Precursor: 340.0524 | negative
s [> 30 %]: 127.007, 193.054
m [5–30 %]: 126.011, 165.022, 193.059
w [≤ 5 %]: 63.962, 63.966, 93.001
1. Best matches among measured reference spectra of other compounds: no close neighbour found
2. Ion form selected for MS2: [M-H]-
3. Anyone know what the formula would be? C14H16ClN3O3S
4. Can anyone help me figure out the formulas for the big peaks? 165.022 C8H6ClN2-, 93.001 C2H5O2S-
5. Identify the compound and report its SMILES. c1cc2nc(CS(=O)(=O)C(C)C(=O)NC3CC3)cn2cc1Cl
6. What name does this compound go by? 2-({6-chloroimidazo[1,2-a]pyridin-2-yl}methanesulfonyl)-N-cyclopropylpropanamide
7. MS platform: Bruker timsTOF Pro 2
8. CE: 40 eV
9. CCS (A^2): 177.7
